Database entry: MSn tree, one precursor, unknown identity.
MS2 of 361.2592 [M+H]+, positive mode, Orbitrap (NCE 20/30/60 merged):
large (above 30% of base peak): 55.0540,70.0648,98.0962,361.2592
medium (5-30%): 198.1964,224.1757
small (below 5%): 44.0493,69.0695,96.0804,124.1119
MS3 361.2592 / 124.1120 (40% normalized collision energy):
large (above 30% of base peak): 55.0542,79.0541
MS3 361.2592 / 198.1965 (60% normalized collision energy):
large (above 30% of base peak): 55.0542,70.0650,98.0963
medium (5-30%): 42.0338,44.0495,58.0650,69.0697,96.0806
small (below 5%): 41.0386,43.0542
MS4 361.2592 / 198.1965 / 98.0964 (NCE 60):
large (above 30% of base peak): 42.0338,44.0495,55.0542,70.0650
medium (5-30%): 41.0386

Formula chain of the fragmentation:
C20H33N4O2+, minus C12H19N3O2 gives C8H14N+
C20H33N4O2+, minus C9H9NO2 gives C11H24N3+, minus C5H12N2 gives C6H12N+
{"formula": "C20H32N4O2", "smiles": "COCc1cccc(NC(=O)NC2CCN(C3CCN(C)CC3)CC2)c1"}
